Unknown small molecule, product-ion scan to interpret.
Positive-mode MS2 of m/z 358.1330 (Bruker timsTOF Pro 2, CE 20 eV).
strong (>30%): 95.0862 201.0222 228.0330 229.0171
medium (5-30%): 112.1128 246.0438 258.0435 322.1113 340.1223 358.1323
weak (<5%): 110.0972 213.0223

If [M+H]+ is correct, the neutral compound is 358.1330 - 1.0073 = 357.1257 Da.
Accurate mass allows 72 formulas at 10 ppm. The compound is C16H23NO6S (+3.1 ppm, 6 rings plus double bonds).
Given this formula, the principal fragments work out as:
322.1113 C16H20NO4S+, loss of two waters (H4O2)
229.0171 C9H9O5S+, loss of C7H15NO
228.0330 C9H10NO4S+, loss of C7H14O2
201.0222 C8H9O4S+, loss of C8H15NO2
95.0862 C7H11+, loss of C9H13NO6S
For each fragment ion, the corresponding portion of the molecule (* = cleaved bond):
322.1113 *C(=O)Cc1cc(OC)ccc1S(=O)(=O)NCC1CCCCC1*
229.0171 *S(=O)(=O)c1ccc(OC)cc1CC(=O)O
201.0222 *c1ccc(S(*)(=O)=O)c(CC(=O)O)c1
95.0862 *CC1CCCCC1*
These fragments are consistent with 2-(2-{[(2-hydroxycyclohexyl)methyl]sulfamoyl}-5-methoxyphenyl)acetic acid, C16H23NO6S (COc1ccc(S(=O)(=O)NCC2CCCCC2O)c(CC(=O)O)c1).
